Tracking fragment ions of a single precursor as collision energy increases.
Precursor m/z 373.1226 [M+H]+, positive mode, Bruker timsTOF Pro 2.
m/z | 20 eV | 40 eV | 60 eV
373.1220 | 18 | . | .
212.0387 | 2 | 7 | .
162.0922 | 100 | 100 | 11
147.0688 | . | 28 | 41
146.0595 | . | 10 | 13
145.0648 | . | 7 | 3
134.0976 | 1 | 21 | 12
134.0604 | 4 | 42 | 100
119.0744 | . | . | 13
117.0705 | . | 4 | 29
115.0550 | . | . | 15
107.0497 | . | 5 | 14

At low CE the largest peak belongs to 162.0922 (C10H12NO+); by high CE, 134.0604 (C8H8NO+) is largest.
{"fragments": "162.0922 C10H12NO+; 147.0688 C9H9NO+; 146.0595 C9H8NO+; 134.0976 C9H12N+; 134.0604 C8H8NO+; 119.0744 C8H9N+; 117.0705 C9H9+; 115.0550 C9H7+", "formula": "C19H20N2O4S", "smiles": "Cc1ccc2c(c1)OC(C)CN2S(=O)(=O)c1ccc2c(c1)C(=O)NCC2"}
